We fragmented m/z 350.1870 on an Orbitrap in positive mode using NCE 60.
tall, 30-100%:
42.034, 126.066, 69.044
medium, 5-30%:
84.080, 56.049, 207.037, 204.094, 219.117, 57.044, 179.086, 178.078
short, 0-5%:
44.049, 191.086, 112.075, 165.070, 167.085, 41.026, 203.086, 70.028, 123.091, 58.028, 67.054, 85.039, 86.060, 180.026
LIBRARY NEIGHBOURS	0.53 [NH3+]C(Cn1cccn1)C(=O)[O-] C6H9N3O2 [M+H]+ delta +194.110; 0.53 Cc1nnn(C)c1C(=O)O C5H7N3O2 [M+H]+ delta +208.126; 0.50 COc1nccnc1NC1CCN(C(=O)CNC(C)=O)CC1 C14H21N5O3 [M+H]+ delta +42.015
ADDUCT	[M+H]+
NEUTRAL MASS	349.1790
CANDIDATE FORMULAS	C14H28F4NO2P (+1.0 ppm), C21H23N3O2 (+2.0 ppm), C11H24FN9OS (-3.2 ppm), C13H27N5O4S (+3.9 ppm), C16H24ClN7 (+4.4 ppm); 21 CHNOPSFCl formulas within 5 ppm
FORMULA	C21H23N3O2
PRECURSOR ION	C21H24N3O2+
GROUPS	alcohol; tertiary amine; benzene ring; piperidine
SMILES	Cc1noc(CN2CCC(O)(c3ccc(-c4ccccc4)cc3)CC2)n1
